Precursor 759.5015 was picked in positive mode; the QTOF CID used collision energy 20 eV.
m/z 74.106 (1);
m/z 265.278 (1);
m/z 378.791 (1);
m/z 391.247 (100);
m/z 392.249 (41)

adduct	[2M+Na]+
formula	C22H32N4O
fragments	391.247 C22H32N4NaO+
